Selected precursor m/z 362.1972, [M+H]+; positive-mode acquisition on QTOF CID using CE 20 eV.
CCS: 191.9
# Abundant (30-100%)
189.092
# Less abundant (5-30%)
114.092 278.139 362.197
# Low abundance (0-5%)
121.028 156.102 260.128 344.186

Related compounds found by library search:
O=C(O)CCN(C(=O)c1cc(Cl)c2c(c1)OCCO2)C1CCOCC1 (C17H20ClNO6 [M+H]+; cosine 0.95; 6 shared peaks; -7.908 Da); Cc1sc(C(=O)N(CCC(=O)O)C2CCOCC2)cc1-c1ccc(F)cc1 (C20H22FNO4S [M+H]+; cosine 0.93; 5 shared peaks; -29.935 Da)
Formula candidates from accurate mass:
C20H27NO5 (+2.8 ppm), C18H32FNOS2 (-2.8 ppm), C13H30ClF2N5S (+5.7 ppm); 40 CHNOPSFCl formulas within 10 ppm
Provide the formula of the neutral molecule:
C20H27NO5
Structure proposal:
O=C(O)CCN(C(=O)c1cccc(OC2CCCC2)c1)C1CCOCC1
